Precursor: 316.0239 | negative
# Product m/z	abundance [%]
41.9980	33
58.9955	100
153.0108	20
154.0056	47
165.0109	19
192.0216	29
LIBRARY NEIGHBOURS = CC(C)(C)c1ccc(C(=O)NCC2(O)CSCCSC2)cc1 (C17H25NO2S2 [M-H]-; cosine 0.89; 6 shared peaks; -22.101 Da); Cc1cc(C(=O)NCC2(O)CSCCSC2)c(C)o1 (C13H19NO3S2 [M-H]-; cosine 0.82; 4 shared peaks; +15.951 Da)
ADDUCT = [M-H]-
FORMULA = C13H16ClNO2S2
DIAGNOSTIC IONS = 41.9980 = cyanate
NAME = 3-Chloro-N-[(6-hydroxy-1,4-dithiepan-6-yl)methyl]benzamide
SMILES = S1CCSCC(O)(CNC(=O)c2cccc(Cl)c2)C1
INSTRUMENT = Orbitrap ID-X
COLLISION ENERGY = NCE 60%
